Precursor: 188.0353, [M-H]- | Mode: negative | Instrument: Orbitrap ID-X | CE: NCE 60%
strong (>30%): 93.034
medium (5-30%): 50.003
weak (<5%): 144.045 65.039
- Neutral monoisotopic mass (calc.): 189.0426
- Formula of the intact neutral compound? C10H7NO3
- Which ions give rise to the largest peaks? 93.034 C6H5O-; 50.003 C3N-
- Compound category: Hydroxycinnamic acids and derivatives
- What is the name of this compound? alpha-cyano-4-hydroxycinnamic acid
- Assigned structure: N#CC(=Cc1ccc(O)cc1)C(=O)O
